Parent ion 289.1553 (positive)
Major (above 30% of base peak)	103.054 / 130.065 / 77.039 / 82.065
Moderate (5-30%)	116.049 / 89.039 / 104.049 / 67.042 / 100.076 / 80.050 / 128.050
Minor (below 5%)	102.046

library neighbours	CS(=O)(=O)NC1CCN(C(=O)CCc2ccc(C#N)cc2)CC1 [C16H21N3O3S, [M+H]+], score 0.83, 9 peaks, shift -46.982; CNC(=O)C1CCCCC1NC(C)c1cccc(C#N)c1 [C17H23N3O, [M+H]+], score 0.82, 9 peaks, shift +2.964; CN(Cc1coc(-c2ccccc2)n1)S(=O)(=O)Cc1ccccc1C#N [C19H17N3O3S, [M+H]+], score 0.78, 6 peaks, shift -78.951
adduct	[M+H]+
formula	C16H20N2O3
fragments	130.065 C9H8N+, 103.054 C8H7+, 77.039 C6H5+
diagnostic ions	77.039 = phenyl
smiles	COC1CC(CO)N(C(=O)CCc2ccc(C#N)cc2)C1
instrument	Bruker timsTOF Pro 2
collision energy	60 eV
ccs	168.5
